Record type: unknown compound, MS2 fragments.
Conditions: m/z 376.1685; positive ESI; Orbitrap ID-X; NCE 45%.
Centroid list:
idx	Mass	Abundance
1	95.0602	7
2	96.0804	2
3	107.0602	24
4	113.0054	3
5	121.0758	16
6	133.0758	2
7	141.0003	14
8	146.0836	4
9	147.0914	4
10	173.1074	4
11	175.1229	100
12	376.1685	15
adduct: [M+H]+
neutral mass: 375.1617
fragments: 175.1229 C11H15N2+, 173.1074 C11H13N2+, 147.0914 C9H11N2+, 146.0836 C9H10N2+, 141.0003 C6H5O2S+, 121.0758 C7H9N2+, 107.0602 C6H7N2+, 95.0602 C5H7N2+
formula: C19H25N3O3S
rdbe: 9
smiles: CCOc1ccccc1S(=O)(=O)NCC1CCN(c2ccccn2)CC1
